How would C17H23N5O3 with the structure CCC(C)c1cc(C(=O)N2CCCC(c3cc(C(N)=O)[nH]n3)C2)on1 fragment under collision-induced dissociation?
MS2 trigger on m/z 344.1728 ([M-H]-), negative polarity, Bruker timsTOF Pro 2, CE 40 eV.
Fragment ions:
65.999 86
81.047 56
119.060 42
121.076 77
122.061 63
124.076 576
126.093 35
136.052 138
148.087 250
149.084 46
150.104 999
176.083 384
191.095 221
193.110 131
301.168 450
344.173 73
CCS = 181.9
